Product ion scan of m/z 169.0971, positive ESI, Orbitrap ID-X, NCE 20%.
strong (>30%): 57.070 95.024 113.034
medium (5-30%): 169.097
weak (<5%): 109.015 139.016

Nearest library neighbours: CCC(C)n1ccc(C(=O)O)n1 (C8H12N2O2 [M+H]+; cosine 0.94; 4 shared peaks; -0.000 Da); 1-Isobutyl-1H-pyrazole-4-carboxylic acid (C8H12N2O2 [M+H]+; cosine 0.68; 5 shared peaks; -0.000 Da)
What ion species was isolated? [M+H]+
Possible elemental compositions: C8H12N2O2 (-0.3 ppm)
Which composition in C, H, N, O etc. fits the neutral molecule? C8H12N2O2
Give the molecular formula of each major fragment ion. 113.034 C4H5N2O2+; 95.024 C4H3N2O+; 57.070 C4H9+
What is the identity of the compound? 1-ISOBUTYL-1H-PYRAZOLE-5-CARBOXYLIC ACID
Structure, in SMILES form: CC(C)Cn1nccc1C(=O)O
